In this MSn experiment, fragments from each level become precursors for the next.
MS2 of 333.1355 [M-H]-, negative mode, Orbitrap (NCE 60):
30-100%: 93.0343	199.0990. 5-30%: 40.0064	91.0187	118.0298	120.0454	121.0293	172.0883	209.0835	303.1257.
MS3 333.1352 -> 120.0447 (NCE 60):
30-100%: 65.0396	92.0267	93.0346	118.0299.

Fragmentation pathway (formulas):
C19H17N4O2- -(C12H11N3O)-> C7H6NO-
What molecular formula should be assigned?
C19H18N4O2
Best-matching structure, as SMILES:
Cc1ccc(-c2nnc(C)c(NCc3ccc4c(c3)OCO4)n2)cc1
Name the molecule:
N-[(2H-1,3-BENZODIOXOL-5-YL)METHYL]-6-METHYL-3-(4-METHYLPHENYL)-1,2,4-TRIAZIN-5-AMINE
